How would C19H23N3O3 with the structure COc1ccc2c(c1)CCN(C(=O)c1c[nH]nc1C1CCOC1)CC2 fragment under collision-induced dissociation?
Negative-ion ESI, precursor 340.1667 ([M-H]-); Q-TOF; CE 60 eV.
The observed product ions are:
large [>30%]:
107.0618 [C6H7N2-]	119.0499 [C8H7O-]	121.0412 [C6H5N2O-]	137.0734 [C7H9N2O-]
medium [5-30%]:
108.0328 [C5H4N2O-]	131.0482	133.0641	144.0431	144.0459	146.0606 [C9H8NO-]	150.0662 [C7H8N3O-]	158.0596	160.0772 [C10H10NO-]	162.0669 [C8H8N3O-]	180.0774 [C8H10N3O2-]	192.0765
